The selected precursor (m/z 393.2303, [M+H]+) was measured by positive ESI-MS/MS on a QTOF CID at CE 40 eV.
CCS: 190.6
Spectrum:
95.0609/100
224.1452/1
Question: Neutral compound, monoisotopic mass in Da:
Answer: 392.2224
Question: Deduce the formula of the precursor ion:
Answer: C20H30FN4O3+
Question: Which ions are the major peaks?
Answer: 95.0609 C5H7N2+
Question: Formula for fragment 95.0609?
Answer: C5H7N2+
Question: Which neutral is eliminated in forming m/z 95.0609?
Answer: C15H23FN2O3
Question: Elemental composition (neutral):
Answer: C20H29FN4O3
Question: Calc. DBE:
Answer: 8
Question: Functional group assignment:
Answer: carboxylic acid, amide, tertiary amine, pyrrolidine, pyrazole
Question: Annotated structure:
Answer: O=C(N(C)CC1CC(F)CN1Cc1cnn(C)c1)C1(C(=O)O)CC2CCC1C2
